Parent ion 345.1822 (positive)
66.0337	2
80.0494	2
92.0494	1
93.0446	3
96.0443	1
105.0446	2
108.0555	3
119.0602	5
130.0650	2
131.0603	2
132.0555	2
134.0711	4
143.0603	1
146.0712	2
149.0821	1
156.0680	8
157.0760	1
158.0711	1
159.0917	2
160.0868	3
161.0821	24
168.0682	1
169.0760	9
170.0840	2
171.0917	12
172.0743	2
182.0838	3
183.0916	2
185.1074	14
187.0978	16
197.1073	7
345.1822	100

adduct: [M+H]+
formula: C20H20N6
fragments: 197.1073 C13H13N2+, 187.0978 C10H11N4+, 185.1074 C12H13N2+, 171.0917 C11H11N2+, 169.0760 C11H9N2+, 161.0821 C8H9N4+, 156.0680 C10H8N2+, 119.0602 C7H7N2+
smiles: c1cccc2c1nc(C1CC1)n2C1CN(c2cc(C)nc3ccnn23)C1
instrument: Orbitrap ID-X
collision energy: stepped or merged NCE 20/45/60
